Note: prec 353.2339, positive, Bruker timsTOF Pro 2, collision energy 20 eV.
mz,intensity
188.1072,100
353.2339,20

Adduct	[M+H]+
Neutral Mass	352.2263
Candidate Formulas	C21H28N4O (+0.9 ppm), C18H29FN4O2 (-2.4 ppm), C14H33N4O4P (+7.6 ppm); 27 CHNOPSFCl formulas within 10 ppm
Formula	C21H28N4O
Smiles	Cc1cc(C2CCCN(C(=O)c3ccc(N4CCCCC4)cc3)C2)[nH]n1
